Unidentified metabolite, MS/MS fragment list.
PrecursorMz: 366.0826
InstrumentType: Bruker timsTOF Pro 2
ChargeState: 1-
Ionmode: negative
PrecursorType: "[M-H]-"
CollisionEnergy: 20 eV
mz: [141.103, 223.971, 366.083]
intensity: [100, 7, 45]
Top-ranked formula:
C16H22BrN3O2
Identified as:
N-[(1R)-1-(4-bromophenyl)ethyl]-3-(carbamoylmethyl)piperidine-1-carboxamide
Structure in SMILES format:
CC(NC(=O)N1CCCC(CC(N)=O)C1)c1ccc(Br)cc1
